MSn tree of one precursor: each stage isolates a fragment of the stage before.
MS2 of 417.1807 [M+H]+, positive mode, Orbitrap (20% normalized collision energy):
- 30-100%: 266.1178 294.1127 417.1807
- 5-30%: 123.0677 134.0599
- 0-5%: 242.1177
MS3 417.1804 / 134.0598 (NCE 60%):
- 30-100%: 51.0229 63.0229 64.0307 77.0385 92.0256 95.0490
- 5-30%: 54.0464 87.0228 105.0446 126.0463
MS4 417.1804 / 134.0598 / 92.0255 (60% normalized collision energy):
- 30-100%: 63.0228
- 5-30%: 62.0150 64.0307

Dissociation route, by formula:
C25H25N2O4+, minus C17H17NO3 gives C8H8NO+, minus C2H4N gives C6H4O+
- Top-ranked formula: C25H24N2O4
- Can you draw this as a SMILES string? COc1ccc(NC2=CC(c3cccc(OC)c3)N(c3ccc(OC)cc3)C2=O)cc1
- Name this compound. 5-(3-methoxyphenyl)-1-(4-methoxyphenyl)-3-[(4-methoxyphenyl)amino]-1,5-dihydro-2H-pyrrol-2-one
